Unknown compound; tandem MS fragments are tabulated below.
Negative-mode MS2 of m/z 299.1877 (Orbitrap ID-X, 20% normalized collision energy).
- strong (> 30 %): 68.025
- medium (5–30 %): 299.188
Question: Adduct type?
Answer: [M-H]-
Question: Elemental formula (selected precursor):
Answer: C17H23N4O-
Question: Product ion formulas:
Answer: 68.025 C2H2N3-
Question: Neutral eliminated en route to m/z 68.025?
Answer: C15H21NO
Question: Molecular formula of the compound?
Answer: C17H24N4O
Question: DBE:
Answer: 8
Question: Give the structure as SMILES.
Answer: CCCc1ccc(C(=O)NC(Cn2ccnn2)C(C)C)cc1
